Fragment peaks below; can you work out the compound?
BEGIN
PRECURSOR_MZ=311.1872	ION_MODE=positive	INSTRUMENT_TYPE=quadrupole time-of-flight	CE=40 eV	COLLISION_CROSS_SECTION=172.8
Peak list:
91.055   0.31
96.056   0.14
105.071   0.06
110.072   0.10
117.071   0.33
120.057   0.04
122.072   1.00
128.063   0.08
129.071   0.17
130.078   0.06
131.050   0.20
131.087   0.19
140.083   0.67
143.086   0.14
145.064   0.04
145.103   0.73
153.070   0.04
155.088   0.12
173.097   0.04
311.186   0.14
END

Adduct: [M+H]+
Fragments: 145.103 C11H13+, 143.086 C11H11+, 131.087 C10H11+, 129.071 C10H9+, 122.072 C6H8N3+, 117.071 C9H9+, 96.056 C4H6N3+, 91.055 C7H7+
Formula: C18H22N4O
Groups: amide, benzene ring
Smiles: O=C(NC1CCc2ncnn2C1)C1(CCc2ccccc2)CC1
Name: 1-(2-phenylethyl)-N-{5H,6H,7H,8H-[1,2,4]triazolo[1,5-a]pyridin-6-yl}cyclopropane-1-carboxamide
